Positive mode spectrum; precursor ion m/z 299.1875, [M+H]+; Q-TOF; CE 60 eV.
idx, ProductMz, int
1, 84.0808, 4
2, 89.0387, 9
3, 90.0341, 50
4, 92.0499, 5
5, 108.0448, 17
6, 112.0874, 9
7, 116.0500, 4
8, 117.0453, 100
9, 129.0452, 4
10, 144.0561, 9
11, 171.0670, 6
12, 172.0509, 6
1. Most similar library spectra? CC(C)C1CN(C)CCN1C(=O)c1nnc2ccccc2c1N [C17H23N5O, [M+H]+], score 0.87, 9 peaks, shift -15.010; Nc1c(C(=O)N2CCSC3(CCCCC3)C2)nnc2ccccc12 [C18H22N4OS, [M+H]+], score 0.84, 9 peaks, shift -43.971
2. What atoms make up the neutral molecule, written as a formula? C17H22N4O
3. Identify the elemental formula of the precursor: C17H23N4O+
4. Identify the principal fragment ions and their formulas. 172.0509 C9H6N3O+, 171.0670 C9H7N4+, 144.0561 C8H6N3+
5. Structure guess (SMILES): CCC1CCCCCN1C(=O)c1nnc2ccccc2c1N
